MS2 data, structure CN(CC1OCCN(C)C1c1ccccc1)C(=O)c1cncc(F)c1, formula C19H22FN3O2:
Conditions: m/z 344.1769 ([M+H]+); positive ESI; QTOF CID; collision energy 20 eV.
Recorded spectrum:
m/z	intensidad	asignación
99.068	34	C5H9NO+
124.020	158	C6H3FNO+
167.062	256	C8H8FN2O+
190.124	999
271.125	114	C16H16FN2O+
344.177	994	C19H23FN3O2+
